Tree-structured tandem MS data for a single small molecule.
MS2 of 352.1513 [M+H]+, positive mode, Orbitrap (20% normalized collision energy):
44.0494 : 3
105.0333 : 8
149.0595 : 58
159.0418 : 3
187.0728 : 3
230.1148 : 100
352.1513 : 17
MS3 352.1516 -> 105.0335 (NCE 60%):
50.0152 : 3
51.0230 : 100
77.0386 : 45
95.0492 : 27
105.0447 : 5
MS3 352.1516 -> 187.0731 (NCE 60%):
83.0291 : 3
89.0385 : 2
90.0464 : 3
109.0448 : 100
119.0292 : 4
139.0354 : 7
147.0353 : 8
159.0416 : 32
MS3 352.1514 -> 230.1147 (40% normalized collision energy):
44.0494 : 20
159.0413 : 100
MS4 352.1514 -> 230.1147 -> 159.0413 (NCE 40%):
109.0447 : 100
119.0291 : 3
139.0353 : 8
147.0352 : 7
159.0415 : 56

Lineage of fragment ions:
C19H21F3NO2+ -(C12H16F3NO)-> C7H5O+
C19H21F3NO2+ -(C9H11NO2)-> C10H10F3+
C19H21F3NO2+ -(C7H6O2)-> C12H15F3N+ -(C4H9N)-> C8H6F3+
{"formula": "C19H20F3NO2", "smiles": "CC(Cc1cccc(C(F)(F)F)c1)NCCOC(=O)c1ccccc1", "name": "benfluorex"}
